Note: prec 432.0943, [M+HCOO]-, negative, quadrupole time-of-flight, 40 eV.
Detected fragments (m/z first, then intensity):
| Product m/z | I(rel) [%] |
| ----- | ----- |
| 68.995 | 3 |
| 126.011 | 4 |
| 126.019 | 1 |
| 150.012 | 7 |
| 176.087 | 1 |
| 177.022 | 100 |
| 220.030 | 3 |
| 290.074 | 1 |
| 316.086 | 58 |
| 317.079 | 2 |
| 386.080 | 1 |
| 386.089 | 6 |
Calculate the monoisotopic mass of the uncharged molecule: 387.0961. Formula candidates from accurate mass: C17H17ClF3N3O2 (-0.1 ppm), C16H20F2N3O2PS (-5.4 ppm), C18H18FN5S2 (-6.9 ppm); 148 CHNOPSFCl formulas within 10 ppm. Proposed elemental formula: C17H17ClF3N3O2. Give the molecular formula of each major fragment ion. 386.089 C17H16ClF3N3O2-; 316.086 C16H15ClN3O2-; 177.022 C9H6ClN2-. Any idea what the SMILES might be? O=C(c1cnn(-c2cccc(Cl)c2)c1)N1CCCC(O)(C(F)(F)F)CC1.
